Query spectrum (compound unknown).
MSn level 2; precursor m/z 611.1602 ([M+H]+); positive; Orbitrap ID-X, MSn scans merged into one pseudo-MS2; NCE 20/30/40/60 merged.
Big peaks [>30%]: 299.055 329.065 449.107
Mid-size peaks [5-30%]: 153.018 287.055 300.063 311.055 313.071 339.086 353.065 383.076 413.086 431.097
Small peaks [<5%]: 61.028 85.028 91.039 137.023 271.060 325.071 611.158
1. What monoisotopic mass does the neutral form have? 610.1534
2. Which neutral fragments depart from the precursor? C6H10O5 (an anhydrohexose) to 449.107
3. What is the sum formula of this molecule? C27H30O16
4. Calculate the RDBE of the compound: 13
5. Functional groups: phenol, alcohol, glycoside, benzene ring
6. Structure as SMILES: O=c1cc(-c2ccc(O)c(O)c2)oc2c(C3OC(CO)C(O)C(O)C3OC3OC(CO)C(O)C(O)C3O)c(O)cc(O)c12
7. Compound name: 2''-O-beta-L-galactopyranosylorientin
